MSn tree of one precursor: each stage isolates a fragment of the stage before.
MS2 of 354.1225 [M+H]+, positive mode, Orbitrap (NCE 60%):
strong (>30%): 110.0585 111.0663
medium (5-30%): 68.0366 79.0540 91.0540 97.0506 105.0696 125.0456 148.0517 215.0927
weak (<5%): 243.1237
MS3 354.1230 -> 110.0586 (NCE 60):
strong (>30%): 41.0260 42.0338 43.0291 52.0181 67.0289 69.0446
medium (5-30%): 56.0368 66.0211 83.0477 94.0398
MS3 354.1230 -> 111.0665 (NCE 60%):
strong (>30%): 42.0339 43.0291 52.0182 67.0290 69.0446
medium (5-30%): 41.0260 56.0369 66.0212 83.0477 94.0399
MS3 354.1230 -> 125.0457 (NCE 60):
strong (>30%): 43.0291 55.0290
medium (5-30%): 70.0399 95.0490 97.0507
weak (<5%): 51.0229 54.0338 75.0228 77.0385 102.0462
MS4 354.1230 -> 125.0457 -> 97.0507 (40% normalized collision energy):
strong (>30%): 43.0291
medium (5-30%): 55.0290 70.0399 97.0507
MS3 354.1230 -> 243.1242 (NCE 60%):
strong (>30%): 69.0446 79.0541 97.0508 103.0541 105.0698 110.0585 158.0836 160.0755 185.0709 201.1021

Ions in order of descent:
C14H20N5O4S+ -(C10H14NO4S)-> C4H6N4+
C14H20N5O4S+ -(C10H13NO4S)-> C4H7N4+
C14H20N5O4S+ -(C10H15NO3S)-> C4H5N4O+ -(CO)-> C3H5N4+
C14H20N5O4S+ -(CH5NO3S)-> C13H15N4O+
Q: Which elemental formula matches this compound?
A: C14H19N5O4S
Q: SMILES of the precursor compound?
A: COc1cc(C(C)C)c(Oc2cnc(N)nc2N)cc1S(N)(=O)=O
Q: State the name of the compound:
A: Gefapixant
